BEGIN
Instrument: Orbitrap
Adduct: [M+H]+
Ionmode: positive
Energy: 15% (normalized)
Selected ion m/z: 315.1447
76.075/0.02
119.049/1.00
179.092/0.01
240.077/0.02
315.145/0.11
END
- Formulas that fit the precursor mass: C16H18N4O3 (-1.5 ppm), C8H20ClFN8O2 (-2.4 ppm), C9H15FN10O2 (+3.4 ppm); 22 CHNOPSFCl formulas within 5 ppm
- Molecular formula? C16H18N4O3
- Annotated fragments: 119.049 C8H7O+
- Rings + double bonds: 10
- Give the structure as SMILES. COCCNC(=O)c1nccnc1NC(=O)c1ccc(C)cc1
- Proper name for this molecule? N-(2-METHOXYETHYL)-3-(4-METHYLBENZAMIDO)PYRAZINE-2-CARBOXAMIDE
